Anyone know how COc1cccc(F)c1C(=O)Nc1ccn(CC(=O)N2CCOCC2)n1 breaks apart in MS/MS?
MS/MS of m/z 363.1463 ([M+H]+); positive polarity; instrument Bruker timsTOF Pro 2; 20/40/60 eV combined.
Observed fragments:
+++ above 30% of base peak: 153.0352; 363.1474
++ 5-30%: 100.0763; 110.0168; 138.0115; 345.1366
+ below 5%: 95.0297; 97.0446; 122.0360; 230.0735; 232.0886; 248.0838
CCS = 189.3
